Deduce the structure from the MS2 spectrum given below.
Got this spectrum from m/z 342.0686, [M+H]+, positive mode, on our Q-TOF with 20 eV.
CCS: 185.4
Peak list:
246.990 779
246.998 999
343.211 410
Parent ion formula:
C14H17ClN3O3S+
What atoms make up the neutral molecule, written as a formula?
C14H16ClN3O3S
Ring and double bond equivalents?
8
Present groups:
amide; nitrile; sulfonamide; benzene ring; aryl chloride
Structural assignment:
N#CCN(C1CCCC1)S(=O)(=O)c1cc(Cl)cc(C(N)=O)c1
